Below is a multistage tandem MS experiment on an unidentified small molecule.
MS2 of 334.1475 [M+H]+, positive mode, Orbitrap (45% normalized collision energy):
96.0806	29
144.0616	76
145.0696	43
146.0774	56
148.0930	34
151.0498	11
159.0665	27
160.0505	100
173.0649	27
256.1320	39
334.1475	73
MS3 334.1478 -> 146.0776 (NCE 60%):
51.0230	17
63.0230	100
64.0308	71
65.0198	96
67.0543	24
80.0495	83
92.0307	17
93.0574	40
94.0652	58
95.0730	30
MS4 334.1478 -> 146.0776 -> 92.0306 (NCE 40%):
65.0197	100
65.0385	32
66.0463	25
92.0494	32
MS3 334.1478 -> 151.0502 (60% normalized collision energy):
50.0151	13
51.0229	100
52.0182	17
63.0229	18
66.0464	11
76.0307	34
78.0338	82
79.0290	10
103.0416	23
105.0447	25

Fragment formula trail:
C16H18F2N5O+ -(C9H8N4O)-> C7H10F2N+ -(C4H6)-> C3H4F2N+
Formula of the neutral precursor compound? C16H17F2N5O
Please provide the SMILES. FC(F)CN1CCC(c2nc(-c3ccn4cncc4c3)no2)CC1
